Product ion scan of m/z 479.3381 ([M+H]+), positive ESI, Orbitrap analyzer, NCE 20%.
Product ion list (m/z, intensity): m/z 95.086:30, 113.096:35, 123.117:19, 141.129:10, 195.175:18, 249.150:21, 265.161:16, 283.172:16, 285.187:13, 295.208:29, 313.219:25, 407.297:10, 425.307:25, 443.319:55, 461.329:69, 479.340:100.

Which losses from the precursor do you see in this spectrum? H2O (water) to 461.329, H4O2 (two waters) to 443.319
What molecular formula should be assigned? C28H46O6
Assigned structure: CC(C)C(C)CC(O)C(C)(O)C1CCC2(O)C3=CC(=O)C4CC(O)C(O)CC4(C)C3CCC12C
